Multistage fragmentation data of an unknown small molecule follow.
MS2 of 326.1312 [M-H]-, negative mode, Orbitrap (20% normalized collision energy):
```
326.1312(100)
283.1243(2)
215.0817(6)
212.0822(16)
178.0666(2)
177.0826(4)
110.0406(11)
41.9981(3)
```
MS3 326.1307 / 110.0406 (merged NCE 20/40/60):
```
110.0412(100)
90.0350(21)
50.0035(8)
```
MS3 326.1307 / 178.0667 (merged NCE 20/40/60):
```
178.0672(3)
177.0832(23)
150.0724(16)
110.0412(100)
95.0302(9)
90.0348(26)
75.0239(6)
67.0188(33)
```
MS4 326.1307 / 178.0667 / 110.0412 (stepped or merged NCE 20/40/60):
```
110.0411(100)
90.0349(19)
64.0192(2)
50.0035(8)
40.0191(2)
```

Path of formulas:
C18H17FN3O2-, minus C12H12N2O2 gives C6H5FN-
Q: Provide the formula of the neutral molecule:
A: C18H18FN3O2
Q: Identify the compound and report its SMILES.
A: O=C(Nc1cccc(F)c1)NC1CCCN(c2ccccc2)C1=O
